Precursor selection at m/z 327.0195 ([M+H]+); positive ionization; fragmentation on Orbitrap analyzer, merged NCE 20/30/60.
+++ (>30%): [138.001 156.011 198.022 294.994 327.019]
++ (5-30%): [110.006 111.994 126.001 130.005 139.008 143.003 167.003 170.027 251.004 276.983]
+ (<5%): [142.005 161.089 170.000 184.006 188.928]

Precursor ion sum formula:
C13H12ClN2O4S+
Determine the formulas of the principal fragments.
294.994 C12H8ClN2O3S+, 276.983 C12H6ClN2O2S+, 198.022 C8H8NO3S+, 156.011 C6H6NO2S+, 138.001 C6H4NOS+, 130.005 C5H5ClNO+, 126.001 C5H4NOS+, 110.006 C5H4NS+
Formula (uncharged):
C13H11ClN2O4S
Connectivity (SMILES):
c1cc(NC(=O)COc2cncc(Cl)c2)c(C(=O)OC)s1
